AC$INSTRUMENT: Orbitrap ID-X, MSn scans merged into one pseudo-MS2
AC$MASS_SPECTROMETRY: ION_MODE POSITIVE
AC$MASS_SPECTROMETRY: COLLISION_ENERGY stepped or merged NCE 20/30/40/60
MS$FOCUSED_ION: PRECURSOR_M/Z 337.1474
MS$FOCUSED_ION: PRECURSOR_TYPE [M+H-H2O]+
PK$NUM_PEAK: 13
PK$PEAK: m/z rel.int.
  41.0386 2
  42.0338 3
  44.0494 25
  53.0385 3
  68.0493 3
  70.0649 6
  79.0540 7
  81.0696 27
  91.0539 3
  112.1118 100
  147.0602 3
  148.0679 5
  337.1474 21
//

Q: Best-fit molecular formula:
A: C18H24ClFN2O2
Q: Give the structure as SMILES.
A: CN(CC1(O)CCCC1)C(=O)NC1CC(c2ccc(F)c(Cl)c2)C1
